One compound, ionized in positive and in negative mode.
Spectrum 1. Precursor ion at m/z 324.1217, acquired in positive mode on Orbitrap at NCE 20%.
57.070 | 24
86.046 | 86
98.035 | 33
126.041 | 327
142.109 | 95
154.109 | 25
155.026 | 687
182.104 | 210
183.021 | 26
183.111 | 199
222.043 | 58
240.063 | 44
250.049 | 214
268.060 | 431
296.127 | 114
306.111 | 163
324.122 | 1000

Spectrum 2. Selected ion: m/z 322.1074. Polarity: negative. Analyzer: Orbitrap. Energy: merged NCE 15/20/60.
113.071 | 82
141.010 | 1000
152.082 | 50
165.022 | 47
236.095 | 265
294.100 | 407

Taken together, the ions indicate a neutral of 323.1144 from 324.1217 as [M+H]+; 323.1147 from 322.1074 as [M-H]-.
{"formula": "C14H18ClN5O2", "smiles": "CCCCn1nnc(NC(=O)COc2ccc(Cl)cc2C)n1"}
